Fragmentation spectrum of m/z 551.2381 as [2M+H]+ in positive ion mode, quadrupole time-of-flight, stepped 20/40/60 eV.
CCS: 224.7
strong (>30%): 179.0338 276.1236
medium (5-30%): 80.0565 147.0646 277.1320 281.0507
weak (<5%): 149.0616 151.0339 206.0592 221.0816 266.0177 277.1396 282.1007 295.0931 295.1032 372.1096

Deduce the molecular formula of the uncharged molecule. C15H17NO4. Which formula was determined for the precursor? C30H35N2O8+. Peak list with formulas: 276.1236 C15H18NO4+, 221.0816 C12H13O4+, 149.0616 C9H9O2+. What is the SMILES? O=C(O)COc1cccc(C(=O)NCC2CC=CC2)c1.
